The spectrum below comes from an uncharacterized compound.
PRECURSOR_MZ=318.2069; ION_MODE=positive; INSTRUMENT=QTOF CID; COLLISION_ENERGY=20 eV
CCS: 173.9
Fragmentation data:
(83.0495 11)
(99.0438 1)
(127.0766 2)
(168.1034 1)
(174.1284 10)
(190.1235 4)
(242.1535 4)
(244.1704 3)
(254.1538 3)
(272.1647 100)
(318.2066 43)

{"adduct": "[M+H]+", "precursor_ion": "C19H28NO3+", "neutral_losses": "C2H6O (ethanol) to 272.1647", "formula": "C19H27NO3", "groups": "amide, alcohol, benzene ring, piperidine", "smiles": "CCOCC1(C(=O)N2CCC(c3ccccc3)C(CO)C2)CC1"}
